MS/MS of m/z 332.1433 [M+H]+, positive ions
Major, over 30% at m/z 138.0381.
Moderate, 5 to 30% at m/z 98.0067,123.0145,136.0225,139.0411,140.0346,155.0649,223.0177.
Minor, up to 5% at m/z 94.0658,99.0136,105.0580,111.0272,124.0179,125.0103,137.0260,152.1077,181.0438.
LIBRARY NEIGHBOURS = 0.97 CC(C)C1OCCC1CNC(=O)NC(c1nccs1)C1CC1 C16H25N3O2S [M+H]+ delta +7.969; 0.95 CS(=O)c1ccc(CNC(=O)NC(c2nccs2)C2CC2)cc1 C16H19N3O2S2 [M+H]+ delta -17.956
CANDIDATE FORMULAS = C9H23ClFN7OS (+0.9 ppm), C14H22FN3O3S (-1.7 ppm), C17H21N3O2S (+1.7 ppm), C14H19F2N3O4 (+5.0 ppm); 53 CHNOPSFCl formulas within 10 ppm
FORMULA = C17H21N3O2S
FRAGMENTS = 181.0438 C8H9N2OS+; 155.0649 C7H11N2S+; 138.0381 C7H8NS+; 136.0225 C7H6NS+; 123.0145 C6H5NS+; 98.0067 C4H4NS+
SMILES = Cc1cccc(OCCNC(=O)NC(c2nccs2)C2CC2)c1
INSTRUMENT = Bruker timsTOF Pro 2
COLLISION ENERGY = stepped 20/40/60 eV
CCS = 176.3
